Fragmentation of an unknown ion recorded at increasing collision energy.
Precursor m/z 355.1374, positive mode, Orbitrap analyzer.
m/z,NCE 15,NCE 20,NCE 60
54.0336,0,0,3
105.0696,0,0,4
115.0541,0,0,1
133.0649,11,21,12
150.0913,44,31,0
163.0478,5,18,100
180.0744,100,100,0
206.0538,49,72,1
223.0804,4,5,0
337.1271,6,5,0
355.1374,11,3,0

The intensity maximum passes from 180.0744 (C6H9F3N3+) at low energy to 163.0478 (C6H6F3N2+) at high energy.
Q: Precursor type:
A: [M+H]+
Q: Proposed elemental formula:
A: C16H17F3N4O2
Q: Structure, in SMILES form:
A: O=C(NCc1nccn1CC(F)(F)F)NC1c2ccccc2CC1O
